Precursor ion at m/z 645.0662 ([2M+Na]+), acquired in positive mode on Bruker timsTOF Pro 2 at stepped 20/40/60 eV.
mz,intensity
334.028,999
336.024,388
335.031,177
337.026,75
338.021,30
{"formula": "C14H14ClNO3S"}
